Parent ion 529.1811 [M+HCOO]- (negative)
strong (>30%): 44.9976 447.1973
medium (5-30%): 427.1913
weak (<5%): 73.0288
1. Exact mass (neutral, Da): 484.1828
2. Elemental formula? C25H31ClF2O5
3. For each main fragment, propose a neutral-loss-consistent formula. 447.1973 C25H29F2O5-, 427.1913 C25H28FO5-, 73.0288 C3H5O2-, 44.9976 CHO2-
4. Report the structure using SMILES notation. CCC(=O)OC1(C(=O)CCl)C(C)CC2C3CC(F)C4=CC(=O)C=CC4(C)C3(F)C(O)CC21C
5. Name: Halobetasol propionate
6. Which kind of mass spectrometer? Orbitrap ID-X
7. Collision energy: NCE 30%
